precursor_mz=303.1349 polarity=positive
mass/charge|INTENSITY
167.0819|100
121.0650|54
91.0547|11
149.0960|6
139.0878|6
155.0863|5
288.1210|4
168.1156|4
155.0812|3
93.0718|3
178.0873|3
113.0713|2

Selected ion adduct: [M+H]+
Formula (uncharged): C16H18N2O4
Precursor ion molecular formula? C16H19N2O4+
Main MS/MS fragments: 167.0819 C8H11N2O2+, 155.0812 C7H11N2O2+, 139.0878 C7H11N2O+, 121.0650 C8H9O+, 93.0718 C7H9+, 91.0547 C7H7+
Inferred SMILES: Cc1cccc(OCC(=O)N(C2CC2)C2CC(=O)NC2=O)c1
Instrument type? Bruker timsTOF Pro 2
CE: 20 eV
Collision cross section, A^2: 174.6
